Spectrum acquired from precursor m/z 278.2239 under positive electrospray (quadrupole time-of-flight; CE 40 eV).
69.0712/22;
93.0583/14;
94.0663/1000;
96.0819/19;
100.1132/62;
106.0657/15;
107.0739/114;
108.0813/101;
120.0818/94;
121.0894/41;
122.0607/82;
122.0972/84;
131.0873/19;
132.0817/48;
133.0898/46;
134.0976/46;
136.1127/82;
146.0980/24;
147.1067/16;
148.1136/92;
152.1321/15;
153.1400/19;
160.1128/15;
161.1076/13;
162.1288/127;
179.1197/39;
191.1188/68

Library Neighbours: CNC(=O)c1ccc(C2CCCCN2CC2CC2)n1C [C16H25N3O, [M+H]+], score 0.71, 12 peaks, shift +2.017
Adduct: [M+H]+
Candidate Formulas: C13H28FN3O2 (+0.2 ppm), C15H32ClNO (-2.2 ppm), C16H27N3O (+4.4 ppm), C9H24FN9 (+9.9 ppm); 6 CHNOPSFCl formulas within 10 ppm
Formula: C16H27N3O
Rdbe: 5
Groups: urea
Smiles: CC(CCc1cccn1C)NC(=O)N(C)C(C)C1CC1
